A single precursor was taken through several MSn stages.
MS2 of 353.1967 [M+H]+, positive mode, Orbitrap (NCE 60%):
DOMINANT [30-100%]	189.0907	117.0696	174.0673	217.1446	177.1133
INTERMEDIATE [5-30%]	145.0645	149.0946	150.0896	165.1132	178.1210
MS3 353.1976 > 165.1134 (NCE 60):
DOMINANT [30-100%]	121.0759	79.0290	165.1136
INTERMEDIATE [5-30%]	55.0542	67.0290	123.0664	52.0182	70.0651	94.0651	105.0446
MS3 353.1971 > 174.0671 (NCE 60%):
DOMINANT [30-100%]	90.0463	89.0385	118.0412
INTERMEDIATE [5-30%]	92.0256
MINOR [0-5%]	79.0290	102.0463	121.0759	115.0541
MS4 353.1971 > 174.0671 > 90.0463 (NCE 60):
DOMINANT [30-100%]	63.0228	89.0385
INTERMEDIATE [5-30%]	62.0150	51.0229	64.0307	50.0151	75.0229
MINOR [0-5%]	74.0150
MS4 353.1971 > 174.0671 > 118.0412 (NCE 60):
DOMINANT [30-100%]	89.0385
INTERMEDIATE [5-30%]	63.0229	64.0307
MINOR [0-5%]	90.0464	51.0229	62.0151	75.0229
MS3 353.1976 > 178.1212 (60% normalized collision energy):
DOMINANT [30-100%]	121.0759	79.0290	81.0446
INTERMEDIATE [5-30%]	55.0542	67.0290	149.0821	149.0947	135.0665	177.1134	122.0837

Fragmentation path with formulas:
C20H25N4O2+ -(C12H12O2)-> C8H13N4+
C20H25N4O2+ -(C11H11O2)-> C9H14N4+
{"formula": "C20H24N4O2", "smiles": "c1nc(N2CCCC2)cc(N2CCCC2c2ccc3c(c2)OCCO3)n1"}
